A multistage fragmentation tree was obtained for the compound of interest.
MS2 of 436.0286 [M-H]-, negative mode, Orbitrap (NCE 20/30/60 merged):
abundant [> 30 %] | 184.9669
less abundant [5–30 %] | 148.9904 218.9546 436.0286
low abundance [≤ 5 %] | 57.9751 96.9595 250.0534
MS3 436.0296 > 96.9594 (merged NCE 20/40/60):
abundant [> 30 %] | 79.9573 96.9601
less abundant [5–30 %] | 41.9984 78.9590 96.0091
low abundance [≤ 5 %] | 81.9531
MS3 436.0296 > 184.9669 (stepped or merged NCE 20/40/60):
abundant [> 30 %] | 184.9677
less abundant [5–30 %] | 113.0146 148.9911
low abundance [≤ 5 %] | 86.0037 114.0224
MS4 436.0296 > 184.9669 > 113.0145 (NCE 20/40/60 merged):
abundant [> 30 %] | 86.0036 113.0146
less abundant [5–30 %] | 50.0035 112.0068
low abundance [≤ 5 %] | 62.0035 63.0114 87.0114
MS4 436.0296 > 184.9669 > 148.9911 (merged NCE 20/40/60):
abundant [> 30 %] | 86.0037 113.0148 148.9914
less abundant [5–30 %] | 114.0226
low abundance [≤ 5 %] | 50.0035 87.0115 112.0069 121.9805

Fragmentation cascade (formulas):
C19H16Cl2N3O3S- -(C12H13NO3S)-> C7H3Cl2N2- -(Cl2H2)-> C7HN2-
C19H16Cl2N3O3S- -(C12H13NO3S)-> C7H3Cl2N2- -(ClH)-> C7H2ClN2-
{"formula": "C19H17Cl2N3O3S", "smiles": "C(=O)(Nc1ccc(OCC)cc1)C1CC(=O)N=C(Nc2ccc(Cl)c(Cl)c2)S1"}
